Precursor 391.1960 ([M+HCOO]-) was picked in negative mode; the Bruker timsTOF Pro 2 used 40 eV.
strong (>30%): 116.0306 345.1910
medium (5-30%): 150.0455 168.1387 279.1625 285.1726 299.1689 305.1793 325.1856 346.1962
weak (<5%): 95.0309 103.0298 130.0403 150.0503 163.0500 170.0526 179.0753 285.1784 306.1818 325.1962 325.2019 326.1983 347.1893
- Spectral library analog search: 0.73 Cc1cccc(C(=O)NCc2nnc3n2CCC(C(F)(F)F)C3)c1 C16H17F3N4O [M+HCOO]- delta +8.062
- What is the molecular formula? C16H25F3N4O
- Formula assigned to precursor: C17H26F3N4O3-
- Assign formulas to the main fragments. 345.1910 C16H24F3N4O-, 299.1689 C14H21F2N4O-, 279.1625 C14H20FN4O-
- Proposed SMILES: CCCC(CCC)C(=O)NCc1nnc2n1CCC(C(F)(F)F)C2
- Annotated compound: 2-propyl-N-{[7-(trifluoromethyl)-5H,6H,7H,8H-[1,2,4]triazolo[4,3-a]pyridin-3-yl]methyl}pentanamide
